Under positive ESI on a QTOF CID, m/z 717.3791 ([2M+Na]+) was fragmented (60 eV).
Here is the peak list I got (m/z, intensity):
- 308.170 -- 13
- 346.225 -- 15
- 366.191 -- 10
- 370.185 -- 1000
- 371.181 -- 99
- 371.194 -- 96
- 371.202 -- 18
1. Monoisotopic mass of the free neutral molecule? 347.1957
2. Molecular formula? C17H25N5O3
3. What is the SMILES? COc1ccnc(N2CCN(C(=O)C3CCN(C(C)=O)CC3)CC2)n1
4. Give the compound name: 1-{4-[4-(4-methoxypyrimidin-2-yl)piperazine-1-carbonyl]piperidin-1-yl}ethan-1-one
